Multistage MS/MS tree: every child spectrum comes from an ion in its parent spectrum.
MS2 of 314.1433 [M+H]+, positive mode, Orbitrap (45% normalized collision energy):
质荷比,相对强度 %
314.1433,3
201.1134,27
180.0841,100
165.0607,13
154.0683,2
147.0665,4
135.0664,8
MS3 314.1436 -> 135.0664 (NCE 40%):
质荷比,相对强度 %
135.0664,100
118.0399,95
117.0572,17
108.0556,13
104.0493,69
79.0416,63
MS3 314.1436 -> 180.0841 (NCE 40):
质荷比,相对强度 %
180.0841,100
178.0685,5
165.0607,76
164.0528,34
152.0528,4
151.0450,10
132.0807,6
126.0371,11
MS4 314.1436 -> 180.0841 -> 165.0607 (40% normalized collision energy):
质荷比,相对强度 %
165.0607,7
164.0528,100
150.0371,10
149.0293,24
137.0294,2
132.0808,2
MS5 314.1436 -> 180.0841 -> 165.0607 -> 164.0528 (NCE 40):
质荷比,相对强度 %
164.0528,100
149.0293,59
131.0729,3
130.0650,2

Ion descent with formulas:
C16H20N5S+ -(C10H13NS)-> C6H7N4+
C16H20N5S+ -(C6H6N4)-> C10H14NS+ -(CH3)-> C9H11NS+ -(H)-> C9H10NS+
Question: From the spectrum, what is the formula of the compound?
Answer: C16H19N5S
Question: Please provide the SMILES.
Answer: CCc1csc(C2CCCN(c3ncnc4[nH]ccc34)C2)n1
